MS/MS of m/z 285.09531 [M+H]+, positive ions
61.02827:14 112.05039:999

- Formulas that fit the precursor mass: C9H18ClFN4OS (+2.3 ppm), C9H12N6O5 (+3.9 ppm), C14H15ClF2N2 (-4.0 ppm), C11H18F2O4S (-4.8 ppm); 17 CHNOPSFCl formulas within 5 ppm
- Neutral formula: C9H12N6O5
- Give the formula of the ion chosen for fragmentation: C9H13N6O5+
- What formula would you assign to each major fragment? 112.05039 C4H6N3O+
- Which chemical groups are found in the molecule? alcohol; pyrimidine
- Please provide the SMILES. [N-]=[N+]=NC1(CO)OC(n2ccc(N)nc2=O)C(O)C1O
- Proposed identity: 4'-Azidocytidine
- Instrument: Orbitrap ID-X
- Energy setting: NCE 15%
